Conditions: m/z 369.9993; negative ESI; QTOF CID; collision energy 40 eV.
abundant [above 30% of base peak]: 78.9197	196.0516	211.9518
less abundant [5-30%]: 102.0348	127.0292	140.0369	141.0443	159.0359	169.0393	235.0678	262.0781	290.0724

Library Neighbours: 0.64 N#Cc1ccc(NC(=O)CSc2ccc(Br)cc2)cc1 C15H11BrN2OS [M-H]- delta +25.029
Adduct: [M-H]-
Formula: C17H11BrFN3O
Fragments: 262.0781 C16H9FN3-, 235.0678 C15H8FN2-, 196.0516 C11H6N3O-, 159.0359 C9H4FN2-, 141.0443 C9H5N2-, 140.0369 C9H4N2-, 102.0348 C7H4N-, 78.9197 Br-
Smiles: N#Cc1ccc(-c2cnc(CNc3ccc(F)c(Br)c3)o2)cc1
Name: 4-(2-{[(3-bromo-4-fluorophenyl)amino]methyl}-1,3-oxazol-5-yl)benzonitrile
